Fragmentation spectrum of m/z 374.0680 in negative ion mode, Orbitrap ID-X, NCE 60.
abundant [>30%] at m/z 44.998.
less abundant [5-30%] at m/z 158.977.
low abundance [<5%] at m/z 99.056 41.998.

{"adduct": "[M+HCOO]-", "formula": "C14H17Cl2N3O2"}
